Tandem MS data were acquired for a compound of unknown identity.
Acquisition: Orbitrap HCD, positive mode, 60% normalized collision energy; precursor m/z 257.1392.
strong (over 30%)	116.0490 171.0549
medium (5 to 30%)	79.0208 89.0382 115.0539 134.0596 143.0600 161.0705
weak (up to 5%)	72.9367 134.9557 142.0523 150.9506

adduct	[M+H]+
formula	C14H16N4O
groups	amide; primary amine; benzene ring; pyrrolidine; pyrazole
smiles	NC1CCN(C(=O)c2ccc(-c3cn[nH]c3)cc2)C1
